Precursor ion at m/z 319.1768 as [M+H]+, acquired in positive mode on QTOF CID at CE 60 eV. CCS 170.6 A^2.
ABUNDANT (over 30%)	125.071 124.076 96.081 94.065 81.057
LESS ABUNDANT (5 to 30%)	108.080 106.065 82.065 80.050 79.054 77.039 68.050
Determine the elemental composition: C16H22N4O3. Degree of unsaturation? 8. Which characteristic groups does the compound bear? tertiary amine; morpholine; pyrimidine. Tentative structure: Cn1cccc1C1COCCN1Cc1cc(=O)n(C)c(=O)n1C. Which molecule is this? 1,3-dimethyl-6-{[3-(1-methyl-1H-pyrrol-2-yl)morpholin-4-yl]methyl}-1,2,3,4-tetrahydropyrimidine-2,4-dione.
